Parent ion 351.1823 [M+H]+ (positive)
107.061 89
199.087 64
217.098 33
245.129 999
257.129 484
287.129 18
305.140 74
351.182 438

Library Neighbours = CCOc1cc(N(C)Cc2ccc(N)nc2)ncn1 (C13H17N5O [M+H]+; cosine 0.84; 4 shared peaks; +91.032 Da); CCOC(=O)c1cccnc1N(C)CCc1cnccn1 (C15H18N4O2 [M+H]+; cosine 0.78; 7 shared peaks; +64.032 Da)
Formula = C20H22N4O2
Precursor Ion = C20H23N4O2+
Neutral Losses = C2H6O (ethanol) to 305.140
Smiles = CCOC(=O)c1c(N(C)CCc2cnccn2)nc2ccccc2c1C
Name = ethyl 4-methyl-2-{methyl[2-(pyrazin-2-yl)ethyl]amino}quinoline-3-carboxylate
Instrument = Bruker timsTOF Pro 2
Collision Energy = 20 eV
Ccs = 180.8
